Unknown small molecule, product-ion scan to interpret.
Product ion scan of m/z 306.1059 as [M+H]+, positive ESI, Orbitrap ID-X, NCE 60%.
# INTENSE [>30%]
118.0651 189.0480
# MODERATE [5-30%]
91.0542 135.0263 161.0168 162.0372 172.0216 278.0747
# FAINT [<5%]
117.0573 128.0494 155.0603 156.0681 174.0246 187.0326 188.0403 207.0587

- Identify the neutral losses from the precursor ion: C2H4 (ethylene) to 278.0747
- Give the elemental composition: C18H15N3S
- Give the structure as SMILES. N#Cc1c(N=Cc2c[nH]c3ccccc23)sc2c1CCCC2
